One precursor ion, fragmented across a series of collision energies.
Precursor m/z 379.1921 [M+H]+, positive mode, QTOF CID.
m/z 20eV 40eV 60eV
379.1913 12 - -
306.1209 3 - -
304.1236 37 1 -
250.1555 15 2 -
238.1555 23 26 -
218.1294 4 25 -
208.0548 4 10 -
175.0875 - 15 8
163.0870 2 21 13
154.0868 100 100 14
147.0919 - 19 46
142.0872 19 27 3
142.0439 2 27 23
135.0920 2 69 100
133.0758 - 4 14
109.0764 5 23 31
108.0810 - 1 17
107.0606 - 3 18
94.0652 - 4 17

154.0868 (C8H12NO2+) is most intense at low collision energy but is overtaken by 135.0920 (C8H11N2+) at high collision energy.
fragments	304.1236 C14H18N5OS+; 250.1555 C13H20N3O2+; 238.1555 C12H20N3O2+; 218.1294 C12H16N3O+; 175.0875 C10H11N2O+; 163.0870 C9H11N2O+; 154.0868 C8H12NO2+; 147.0919 C9H11N2+
formula	C17H26N6O2S
smiles	n1c(CC)nsc1NCC1CC(=O)N(CCOC)C1c1cnn(C)c1C
